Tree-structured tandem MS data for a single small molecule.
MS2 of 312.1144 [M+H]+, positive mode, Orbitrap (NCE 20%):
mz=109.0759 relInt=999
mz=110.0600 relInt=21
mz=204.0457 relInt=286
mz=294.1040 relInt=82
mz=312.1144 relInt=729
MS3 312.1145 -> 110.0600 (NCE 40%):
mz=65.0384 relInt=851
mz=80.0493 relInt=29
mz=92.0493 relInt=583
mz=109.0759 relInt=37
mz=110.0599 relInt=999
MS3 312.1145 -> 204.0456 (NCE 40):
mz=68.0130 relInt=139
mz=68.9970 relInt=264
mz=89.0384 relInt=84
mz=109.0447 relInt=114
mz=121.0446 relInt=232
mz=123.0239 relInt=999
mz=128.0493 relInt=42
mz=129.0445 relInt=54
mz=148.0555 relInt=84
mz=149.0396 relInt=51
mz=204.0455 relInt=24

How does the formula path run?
C17H15FN3O2+ -(C6H8N2)-> C11H7FNO2+
Best-fit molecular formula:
C17H14FN3O2
Putative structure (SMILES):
O=C(Cc1cc(-c2ccccc2F)on1)NCc1ccccn1
